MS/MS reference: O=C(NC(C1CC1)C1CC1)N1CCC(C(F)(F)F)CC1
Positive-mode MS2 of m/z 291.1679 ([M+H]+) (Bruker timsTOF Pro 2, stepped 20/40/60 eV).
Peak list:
{"data": [[67.055, 17], [77.020, 7], [77.039, 11], [93.070, 14], [95.086, 90], [97.045, 29], [117.051, 17], [118.047, 19], [138.053, 10], [180.063, 100], [197.090, 5], [291.168, 85]]}
CCS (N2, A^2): 165.6
